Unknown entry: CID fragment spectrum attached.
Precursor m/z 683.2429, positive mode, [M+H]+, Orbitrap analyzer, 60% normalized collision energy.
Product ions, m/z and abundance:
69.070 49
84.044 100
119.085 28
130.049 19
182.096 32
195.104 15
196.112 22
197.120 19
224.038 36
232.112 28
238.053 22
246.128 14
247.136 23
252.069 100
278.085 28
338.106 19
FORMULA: C35H42N2O8S2
SMILES: CCN1C(=CC=CC=CC=CC2=[N+](CCCCCC(=O)O)c3ccc(S(=O)(=O)O)cc3C2(C)C)C(C)(C)c2cc(S(=O)(=O)[O-])ccc21
